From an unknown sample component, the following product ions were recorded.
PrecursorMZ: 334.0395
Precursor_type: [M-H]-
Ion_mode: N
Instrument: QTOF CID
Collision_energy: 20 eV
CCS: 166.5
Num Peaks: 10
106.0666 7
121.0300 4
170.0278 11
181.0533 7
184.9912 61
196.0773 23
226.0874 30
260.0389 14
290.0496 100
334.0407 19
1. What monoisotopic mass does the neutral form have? 335.0464
2. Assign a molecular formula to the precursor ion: C15H12NO6S-
3. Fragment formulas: 290.0496 C14H12NO4S-, 260.0389 C13H10NO3S-, 184.9912 C7H5O4S-, 170.0278 C7H8NO2S-, 121.0300 C7H5O2-, 106.0666 C7H8N-
4. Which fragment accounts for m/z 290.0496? C14H12NO4S-
5. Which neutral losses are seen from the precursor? CO2 (carbon dioxide) to 290.0496
6. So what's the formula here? C15H13NO6S
7. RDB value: 10
8. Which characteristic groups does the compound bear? carboxylic acid; aniline nitrogen; sulfonamide; benzene ring
9. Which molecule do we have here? 2-(N-methyl-1,3-dioxaindane-5-sulfonamido)benzoic acid
10. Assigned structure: C(=O)(O)c1ccccc1N(C)S(=O)(=O)c1ccc2c(c1)OCO2
